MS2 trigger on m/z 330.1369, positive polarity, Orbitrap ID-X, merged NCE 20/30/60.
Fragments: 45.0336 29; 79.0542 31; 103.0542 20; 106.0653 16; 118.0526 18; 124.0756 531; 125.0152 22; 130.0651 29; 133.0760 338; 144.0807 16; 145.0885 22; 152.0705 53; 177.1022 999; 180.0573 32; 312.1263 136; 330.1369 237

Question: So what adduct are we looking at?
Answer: [M+H]+
Question: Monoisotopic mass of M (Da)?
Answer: 329.1295
Question: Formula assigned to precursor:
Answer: C18H21ClN3O+
Question: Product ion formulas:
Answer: 312.1263 C18H19ClN3+, 180.0573 C10H11ClN+, 177.1022 C10H13N2O+, 133.0760 C8H9N2+, 79.0542 C6H7+
Question: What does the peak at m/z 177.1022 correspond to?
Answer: C10H13N2O+
Question: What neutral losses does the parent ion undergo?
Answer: H2O (water) to 312.1263
Question: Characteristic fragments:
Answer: 125.0152 = chlorobenzyl
Question: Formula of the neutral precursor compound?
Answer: C18H20ClN3O
Question: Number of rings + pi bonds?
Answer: 10
Question: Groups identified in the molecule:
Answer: amide; secondary amine; benzene ring; pyridine; piperazine; aryl chloride
Question: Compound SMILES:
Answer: CCc1ccnc(C(=O)N2CCNC(c3ccc(Cl)cc3)C2)c1
